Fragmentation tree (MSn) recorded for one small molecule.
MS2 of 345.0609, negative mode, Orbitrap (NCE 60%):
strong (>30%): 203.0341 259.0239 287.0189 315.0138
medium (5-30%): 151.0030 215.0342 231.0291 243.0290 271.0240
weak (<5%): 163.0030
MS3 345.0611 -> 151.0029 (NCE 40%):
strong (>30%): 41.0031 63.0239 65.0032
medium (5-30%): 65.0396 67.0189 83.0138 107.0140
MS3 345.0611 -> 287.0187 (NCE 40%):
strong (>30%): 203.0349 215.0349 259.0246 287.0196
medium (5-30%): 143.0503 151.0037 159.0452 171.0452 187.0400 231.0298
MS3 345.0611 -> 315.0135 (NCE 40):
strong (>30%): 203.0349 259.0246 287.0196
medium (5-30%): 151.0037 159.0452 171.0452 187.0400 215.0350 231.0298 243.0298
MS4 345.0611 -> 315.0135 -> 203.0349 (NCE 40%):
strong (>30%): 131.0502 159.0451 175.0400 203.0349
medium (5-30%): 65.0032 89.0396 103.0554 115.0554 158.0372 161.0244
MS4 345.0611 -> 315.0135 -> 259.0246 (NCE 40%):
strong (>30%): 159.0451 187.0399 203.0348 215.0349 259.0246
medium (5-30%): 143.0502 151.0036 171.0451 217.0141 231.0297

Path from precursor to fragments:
C17H13O8- -(C3H6O)-> C14H7O7-
C17H13O8- -(C2H6)-> C15H7O8- -(C2O2)-> C13H7O6-
adduct	[M-H]-
formula	C17H14O8
np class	Shikimates and Phenylpropanoids; Flavonoids; Flavonols
smiles	COc1cc(-c2oc3cc(O)cc(O)c3c(=O)c2O)cc(OC)c1O
name	Syringetin
